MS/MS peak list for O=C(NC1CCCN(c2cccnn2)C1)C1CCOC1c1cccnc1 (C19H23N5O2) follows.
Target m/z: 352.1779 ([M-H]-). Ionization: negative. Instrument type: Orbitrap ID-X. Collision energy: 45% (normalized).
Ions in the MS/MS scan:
strong (>30%): 41.9979 [CNO-] 84.0446 [C4H6NO-] 118.0653 [C8H8N-] 120.0445 [C7H6NO-] 245.1391 [C13H17N4O-]
medium (5-30%): 94.0402 [C4H4N3-] 145.0401 [C8H5N2O-] 163.0504 [C8H7N2O2-] 177.1131 [C9H13N4-] 324.1455 [C17H18N5O2-]
